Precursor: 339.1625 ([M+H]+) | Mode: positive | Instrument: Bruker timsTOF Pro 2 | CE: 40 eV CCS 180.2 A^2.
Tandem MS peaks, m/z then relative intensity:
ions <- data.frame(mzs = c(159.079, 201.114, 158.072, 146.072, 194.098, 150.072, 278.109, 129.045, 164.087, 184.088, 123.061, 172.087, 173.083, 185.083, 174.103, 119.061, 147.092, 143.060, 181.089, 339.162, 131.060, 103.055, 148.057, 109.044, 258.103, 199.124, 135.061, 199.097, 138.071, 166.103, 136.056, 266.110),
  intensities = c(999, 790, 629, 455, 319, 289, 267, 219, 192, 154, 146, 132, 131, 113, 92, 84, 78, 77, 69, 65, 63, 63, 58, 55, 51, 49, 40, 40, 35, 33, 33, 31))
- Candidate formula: C19H19FN4O
- Structure, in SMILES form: Nc1nc(CN2CCOC(c3cccc(F)c3)C2)nc2ccccc12
- What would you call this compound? 2-{[2-(3-fluorophenyl)morpholin-4-yl]methyl}quinazolin-4-amine
